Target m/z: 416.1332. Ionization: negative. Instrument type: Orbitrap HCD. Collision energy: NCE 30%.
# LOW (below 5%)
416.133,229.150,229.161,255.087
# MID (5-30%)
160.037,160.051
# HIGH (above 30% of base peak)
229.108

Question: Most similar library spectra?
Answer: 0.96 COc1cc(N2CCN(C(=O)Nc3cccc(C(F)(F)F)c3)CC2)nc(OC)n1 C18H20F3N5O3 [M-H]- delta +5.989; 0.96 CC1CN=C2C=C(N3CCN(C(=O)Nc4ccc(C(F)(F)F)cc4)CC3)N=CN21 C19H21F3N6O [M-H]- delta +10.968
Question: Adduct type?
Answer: [M-H]-
Question: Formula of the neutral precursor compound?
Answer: C20H18F3N5O2
Question: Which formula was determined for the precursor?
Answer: C20H17F3N5O2-
Question: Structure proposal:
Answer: O=C(Nc1ccc(C(F)(F)F)cc1)N1CCN(c2ccc(-c3ccco3)nn2)CC1
